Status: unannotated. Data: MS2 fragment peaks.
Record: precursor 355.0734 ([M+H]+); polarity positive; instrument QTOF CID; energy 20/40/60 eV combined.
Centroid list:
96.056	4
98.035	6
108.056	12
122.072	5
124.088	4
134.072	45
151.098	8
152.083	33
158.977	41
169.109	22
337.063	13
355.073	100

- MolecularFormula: C15H16Cl2N4O2
- Structural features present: amide; benzene ring; aryl chloride
- Please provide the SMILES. O=C(Cc1cc(Cl)ccc1Cl)NCC1CCC(c2ncn[nH]2)O1
- What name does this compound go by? 2-(2,5-dichlorophenyl)-N-{[(2R,5S)-5-(1H-1,2,4-triazol-5-yl)oxolan-2-yl]methyl}acetamide
